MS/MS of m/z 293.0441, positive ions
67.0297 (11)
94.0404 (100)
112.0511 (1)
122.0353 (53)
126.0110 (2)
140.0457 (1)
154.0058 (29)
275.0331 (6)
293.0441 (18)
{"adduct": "[M+H]+", "candidate_formulas": "C12H9ClN4O3 (+1.7 ppm), C7H10Cl2N8O (+4.7 ppm), C10H13O8P (+6.9 ppm), C6H14Cl2N4O5 (+9.2 ppm), C9H13ClN4O3S (-9.8 ppm); 70 CHNOPSFCl formulas within 10 ppm", "formula": "C12H9ClN4O3", "fragments": "275.0331 C12H8ClN4O2+, 154.0058 C7H5ClNO+, 122.0353 C5H4N3O+, 94.0404 C4H4N3+", "smiles": "c1c(Cl)cc(C(=O)O)cc1NC(=O)c1nccnc1N", "instrument": "Bruker timsTOF Pro 2", "collision_energy": "stepped 20/40/60 eV", "ccs": "175.3"}
